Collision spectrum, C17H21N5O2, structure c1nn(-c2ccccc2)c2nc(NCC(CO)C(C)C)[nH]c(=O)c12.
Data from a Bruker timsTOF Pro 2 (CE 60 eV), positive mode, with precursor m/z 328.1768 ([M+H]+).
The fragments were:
102.0342:16  104.0496:11  114.0342:16  116.0499:16  119.0611:22  129.0454:93  131.0609:37  134.0724:9
141.0453:20  143.0611:16  144.0543:43  156.0564:97  158.0720:38  168.0565:13  169.0402:21  183.0670:64[C10H7N4+]
186.0670:49  211.0625:100[C11H7N4O+]  212.0579:19
Ion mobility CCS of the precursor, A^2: 176.2
